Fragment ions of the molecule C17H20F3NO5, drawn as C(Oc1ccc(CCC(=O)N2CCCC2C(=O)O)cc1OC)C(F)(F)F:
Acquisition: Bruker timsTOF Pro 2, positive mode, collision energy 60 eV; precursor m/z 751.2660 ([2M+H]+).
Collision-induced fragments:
70.0645 33 C4H8N+
116.0707 100 C5H10NO2+
147.0667 6
219.0628 37 C10H10F3O2+
Collision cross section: 253.0
